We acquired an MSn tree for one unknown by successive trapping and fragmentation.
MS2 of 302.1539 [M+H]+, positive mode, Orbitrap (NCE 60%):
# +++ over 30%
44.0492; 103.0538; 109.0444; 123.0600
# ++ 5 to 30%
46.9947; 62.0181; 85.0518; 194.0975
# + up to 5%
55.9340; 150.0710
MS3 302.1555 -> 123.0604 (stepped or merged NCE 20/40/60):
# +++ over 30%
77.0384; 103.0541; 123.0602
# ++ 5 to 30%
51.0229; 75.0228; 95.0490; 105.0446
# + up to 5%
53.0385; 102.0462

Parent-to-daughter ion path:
C18H21FNO2+ -(C10H13NO2)-> C8H8F+
- Suggest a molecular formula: C18H20FNO2
- Tentative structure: Cc1ccc(OCCNC(=O)CCc2ccccc2F)cc1
- State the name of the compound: 3-(2-fluorophenyl)-N-[2-(4-methylphenoxy)ethyl]propanamide
